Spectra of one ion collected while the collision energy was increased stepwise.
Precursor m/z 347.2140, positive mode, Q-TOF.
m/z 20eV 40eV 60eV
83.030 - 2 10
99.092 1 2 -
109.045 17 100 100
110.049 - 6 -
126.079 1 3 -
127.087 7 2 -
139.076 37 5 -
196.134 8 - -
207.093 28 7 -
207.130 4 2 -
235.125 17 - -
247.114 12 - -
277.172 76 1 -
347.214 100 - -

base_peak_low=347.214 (C20H28FN2O2+); base_peak_high=109.045 (C7H6F+)
1. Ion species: [M+H]+
2. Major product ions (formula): 277.172 C16H22FN2O+; 235.125 C13H16FN2O+; 207.093 C11H12FN2O+; 139.076 C8H11O2+; 109.045 C7H6F+
3. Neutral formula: C20H27FN2O2
4. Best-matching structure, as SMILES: c1(CN2CCCN(C(=O)C3CCOC3C(=C)C)CC2)ccc(F)cc1
